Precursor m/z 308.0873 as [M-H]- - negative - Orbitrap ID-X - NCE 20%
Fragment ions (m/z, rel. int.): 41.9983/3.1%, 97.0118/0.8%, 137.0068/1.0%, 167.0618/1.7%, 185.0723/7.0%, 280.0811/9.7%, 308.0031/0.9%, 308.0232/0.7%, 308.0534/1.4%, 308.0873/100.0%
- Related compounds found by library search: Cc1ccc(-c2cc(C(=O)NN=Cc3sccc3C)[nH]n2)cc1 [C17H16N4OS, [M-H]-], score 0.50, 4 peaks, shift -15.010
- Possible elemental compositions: C14H16FN3O2S (-0.5 ppm), C11H14F3N3O4 (+3.0 ppm), C17H15N3OS (+3.2 ppm), C8H19Cl2F2N5O (+3.6 ppm), C9H16F5N3OS (+3.7 ppm); 25 CHNOPSFCl formulas within 5 ppm
- what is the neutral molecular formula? C17H15N3OS
- Annotated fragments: 185.0723 C11H9N2O-; 41.9983 CNO-
- Please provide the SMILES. Cc1ccsc1C=NNC(=O)c1ccc(-n2cccc2)cc1
